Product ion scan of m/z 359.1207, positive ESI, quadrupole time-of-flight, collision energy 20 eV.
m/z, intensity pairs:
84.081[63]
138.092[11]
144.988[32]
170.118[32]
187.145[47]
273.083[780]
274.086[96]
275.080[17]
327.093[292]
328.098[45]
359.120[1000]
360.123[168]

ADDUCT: [M+H]+
NEUTRAL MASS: 358.1118
PRECURSOR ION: C16H24ClN2O3S+
FRAGMENTS: 327.093 C15H20ClN2O2S+, 273.083 C12H18ClN2OS+, 187.145 C9H19N2O2+, 170.118 C9H16NO2+, 144.988 C6H6ClS+, 84.081 C5H10N+
NEUTRAL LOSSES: CH4O (methanol) to 327.093
DIAGNOSTIC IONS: 84.081 = tetrahydropyridinium (piperidine type)
FORMULA: C16H23ClN2O3S
RDBE: 6
GROUPS: amide; methoxy; piperidine; thiophene; aryl chloride
SMILES: COCCC(=O)N1CCC(NC(=O)C(C)c2ccc(Cl)s2)CC1
